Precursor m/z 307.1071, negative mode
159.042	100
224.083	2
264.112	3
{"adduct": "[M-H]-", "candidate_formulas": "C16H15F3N2O (+2.4 ppm), C6H16F4N8S (-3.6 ppm), C18H16N2O3 (-5.6 ppm), C13H19F3N2OS (-8.6 ppm); 42 CHNOPSFCl formulas within 10 ppm", "formula": "C16H15F3N2O", "fragments": "159.042 C8H6F3-", "smiles": "CC(NC(=O)Cc1cccc(C(F)(F)F)c1)c1ccccn1", "instrument": "Bruker timsTOF Pro 2", "collision_energy": "40 eV", "ccs": "170.7"}
